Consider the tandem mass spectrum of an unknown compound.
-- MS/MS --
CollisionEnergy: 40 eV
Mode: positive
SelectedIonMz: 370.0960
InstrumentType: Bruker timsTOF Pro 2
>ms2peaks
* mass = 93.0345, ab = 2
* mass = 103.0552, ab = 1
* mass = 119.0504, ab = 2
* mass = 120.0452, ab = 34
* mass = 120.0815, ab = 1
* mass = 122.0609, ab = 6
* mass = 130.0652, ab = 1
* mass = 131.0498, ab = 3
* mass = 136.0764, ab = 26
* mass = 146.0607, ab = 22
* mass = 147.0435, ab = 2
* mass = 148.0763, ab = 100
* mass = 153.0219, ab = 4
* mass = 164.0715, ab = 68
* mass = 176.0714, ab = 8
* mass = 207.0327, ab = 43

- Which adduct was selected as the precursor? [M+H]+
- Suggest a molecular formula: C19H16ClN3O3
- Present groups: lactam, benzene ring, aryl chloride
- Deduced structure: CC1Oc2ccccc2N(CCc2nc(-c3cccc(Cl)c3)no2)C1=O
